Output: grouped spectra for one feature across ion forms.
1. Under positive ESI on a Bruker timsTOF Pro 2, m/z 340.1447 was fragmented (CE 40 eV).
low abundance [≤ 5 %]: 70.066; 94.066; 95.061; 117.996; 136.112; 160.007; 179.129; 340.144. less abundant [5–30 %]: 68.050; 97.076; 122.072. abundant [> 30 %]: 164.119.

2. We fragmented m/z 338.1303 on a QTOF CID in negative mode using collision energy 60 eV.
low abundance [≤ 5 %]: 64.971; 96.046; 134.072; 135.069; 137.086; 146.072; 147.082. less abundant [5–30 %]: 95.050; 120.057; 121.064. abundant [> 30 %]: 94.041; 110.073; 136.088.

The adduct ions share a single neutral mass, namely 339.1374 from 340.1447 as [M+H]+; 339.1376 from 338.1303 as [M-H]-.
Proposed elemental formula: C14H21N5O3S
Determine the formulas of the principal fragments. from the [M-H]- precursor, 136.088 C7H10N3-, 120.057 C6H6N3-, 110.073 C5H8N3-, 96.046 C5H6NO-, 94.041 C4H4N3-
Name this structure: 3,5-dimethyl-N-[2-(propan-2-yl)-5H,6H,7H,8H-[1,2,4]triazolo[1,5-a]pyridin-8-yl]-1,2-oxazole-4-sulfonamide
Assigned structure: Cc1noc(C)c1S(=O)(=O)NC1CCCn2nc(C(C)C)nc21
